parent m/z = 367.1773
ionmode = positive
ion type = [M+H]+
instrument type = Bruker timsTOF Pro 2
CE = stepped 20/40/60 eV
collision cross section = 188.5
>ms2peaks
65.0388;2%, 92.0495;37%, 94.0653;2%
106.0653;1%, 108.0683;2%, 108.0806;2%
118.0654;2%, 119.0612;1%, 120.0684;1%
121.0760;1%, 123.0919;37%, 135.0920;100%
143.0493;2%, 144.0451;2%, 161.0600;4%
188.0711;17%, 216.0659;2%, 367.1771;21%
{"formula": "C20H22N4O3", "groups": "amide, imide, benzene ring, pyridine", "smiles": "Cc1ccc2c(c1)C(=O)N(C(C)C(=O)NCc1cccnc1N(C)C)C2=O", "name": "N-{[2-(dimethylamino)pyridin-3-yl]methyl}-2-(5-methyl-1,3-dioxo-2,3-dihydro-1H-isoindol-2-yl)propanamide"}
